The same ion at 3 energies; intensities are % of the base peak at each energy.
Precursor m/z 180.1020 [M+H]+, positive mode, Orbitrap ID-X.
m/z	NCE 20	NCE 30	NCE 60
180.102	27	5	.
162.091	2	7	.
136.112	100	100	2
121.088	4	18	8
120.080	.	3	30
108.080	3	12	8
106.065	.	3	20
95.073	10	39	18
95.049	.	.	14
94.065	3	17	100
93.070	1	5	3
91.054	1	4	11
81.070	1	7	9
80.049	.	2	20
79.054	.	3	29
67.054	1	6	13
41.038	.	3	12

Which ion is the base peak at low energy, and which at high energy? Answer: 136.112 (C9H14N+) and 94.065 (C6H8N+), respectively.
Q: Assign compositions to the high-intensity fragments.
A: 136.112 C9H14N+, 121.088 C8H11N+, 120.080 C8H10N+, 108.080 C7H10N+, 106.065 C7H8N+, 95.073 C6H9N+, 94.065 C6H8N+, 91.054 C7H7+
Q: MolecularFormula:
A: C10H13NO2
Q: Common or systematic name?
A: 1-cyclopropyl-2,5-dimethyl-1H-pyrrole-3-carboxylic acid
Q: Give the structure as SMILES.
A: Cc1cc(C(=O)O)c(C)n1C1CC1
